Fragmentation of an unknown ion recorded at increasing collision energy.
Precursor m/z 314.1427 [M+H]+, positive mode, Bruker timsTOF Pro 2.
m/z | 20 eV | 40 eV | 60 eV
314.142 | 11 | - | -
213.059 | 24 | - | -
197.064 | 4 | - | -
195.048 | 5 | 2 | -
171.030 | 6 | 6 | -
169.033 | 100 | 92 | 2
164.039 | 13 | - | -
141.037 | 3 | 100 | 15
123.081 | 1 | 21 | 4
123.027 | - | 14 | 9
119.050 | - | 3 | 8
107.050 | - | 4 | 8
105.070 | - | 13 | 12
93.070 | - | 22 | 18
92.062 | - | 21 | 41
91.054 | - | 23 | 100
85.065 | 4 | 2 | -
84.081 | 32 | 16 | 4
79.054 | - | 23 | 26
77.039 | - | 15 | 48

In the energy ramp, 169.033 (C8H9O2S+) starts as the base peak and 91.054 (C7H7+) ends as it.
- Identify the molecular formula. C15H23NO4S
- What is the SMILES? CCOc1cc(C)c(C)cc1S(=O)(=O)NCC1CCCO1
